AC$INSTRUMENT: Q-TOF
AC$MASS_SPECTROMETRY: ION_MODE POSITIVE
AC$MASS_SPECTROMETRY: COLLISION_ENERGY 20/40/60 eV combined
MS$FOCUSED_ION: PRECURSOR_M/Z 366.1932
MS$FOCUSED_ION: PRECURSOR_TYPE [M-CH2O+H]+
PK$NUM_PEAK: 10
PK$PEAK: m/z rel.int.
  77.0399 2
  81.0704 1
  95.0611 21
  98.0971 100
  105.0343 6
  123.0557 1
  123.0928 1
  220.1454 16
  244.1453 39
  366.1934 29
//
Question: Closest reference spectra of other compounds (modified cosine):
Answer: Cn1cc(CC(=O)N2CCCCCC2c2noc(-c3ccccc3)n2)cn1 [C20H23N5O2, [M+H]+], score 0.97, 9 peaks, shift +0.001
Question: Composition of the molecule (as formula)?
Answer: C20H30ClN3O3
Question: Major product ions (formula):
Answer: 105.0343 C7H5O+, 98.0971 C6H12N+, 95.0611 C5H7N2+
Question: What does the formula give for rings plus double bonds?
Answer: 7
Question: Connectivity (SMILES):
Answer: CC(O)CN1CCC(CN(C)C(=O)CN2CCOc3ccc(Cl)cc32)CC1
